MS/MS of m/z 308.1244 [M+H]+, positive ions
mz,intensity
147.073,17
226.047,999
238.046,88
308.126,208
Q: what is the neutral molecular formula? C12H19F2N3O2S
Identify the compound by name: 4-(difluoromethyl)-N-[(1-ethylcyclopropyl)methyl]-1,3-dimethyl-1H-pyrazole-5-sulfonamide
Propose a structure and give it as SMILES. CCC1(CNS(=O)(=O)c2c(C(F)F)c(C)nn2C)CC1
Instrument: Bruker timsTOF Pro 2
Energy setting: 20 eV
CCS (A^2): 165.7
